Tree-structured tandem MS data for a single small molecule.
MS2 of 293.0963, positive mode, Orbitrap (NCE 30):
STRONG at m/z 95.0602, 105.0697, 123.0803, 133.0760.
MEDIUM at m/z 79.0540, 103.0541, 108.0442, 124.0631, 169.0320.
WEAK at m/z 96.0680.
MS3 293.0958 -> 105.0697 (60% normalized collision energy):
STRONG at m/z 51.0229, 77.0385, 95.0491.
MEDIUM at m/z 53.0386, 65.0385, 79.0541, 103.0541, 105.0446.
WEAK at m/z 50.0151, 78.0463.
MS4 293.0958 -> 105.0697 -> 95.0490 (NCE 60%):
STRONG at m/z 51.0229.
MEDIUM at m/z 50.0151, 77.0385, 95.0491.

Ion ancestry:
C14H17N2O3S+ -(C6H8N2O3S)-> C8H9+
ADDUCT: [M+H]+
FORMULA: C14H16N2O3S
SMILES: Cc1ccc(S(=O)(=O)Nc2nocc2C2CC2)cc1C
